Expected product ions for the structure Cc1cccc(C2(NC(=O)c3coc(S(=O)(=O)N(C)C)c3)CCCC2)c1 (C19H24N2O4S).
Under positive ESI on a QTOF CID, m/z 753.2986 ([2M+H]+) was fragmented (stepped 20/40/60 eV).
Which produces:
105.0703: 3
159.1176: 47
219.0443: 10
377.1532: 100
